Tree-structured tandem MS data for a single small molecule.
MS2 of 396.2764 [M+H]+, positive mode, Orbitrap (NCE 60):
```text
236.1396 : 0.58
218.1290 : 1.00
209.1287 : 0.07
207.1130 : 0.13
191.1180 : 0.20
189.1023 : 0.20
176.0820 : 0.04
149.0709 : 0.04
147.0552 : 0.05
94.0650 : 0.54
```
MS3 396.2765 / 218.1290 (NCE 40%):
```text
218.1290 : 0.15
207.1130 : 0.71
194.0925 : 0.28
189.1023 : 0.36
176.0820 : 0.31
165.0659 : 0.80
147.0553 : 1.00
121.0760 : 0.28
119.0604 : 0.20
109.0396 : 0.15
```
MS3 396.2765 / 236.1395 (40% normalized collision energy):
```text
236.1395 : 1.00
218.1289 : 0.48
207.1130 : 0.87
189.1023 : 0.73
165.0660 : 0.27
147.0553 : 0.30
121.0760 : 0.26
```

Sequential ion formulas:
C23H34N5O+, minus C11H18N2 gives C12H16N3O+
Q: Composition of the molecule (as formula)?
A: C23H33N5O
Q: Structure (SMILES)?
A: CCCn1nc(C(=O)N2CCCCC2)c2c1CCC(NCCc1ccncc1)C2
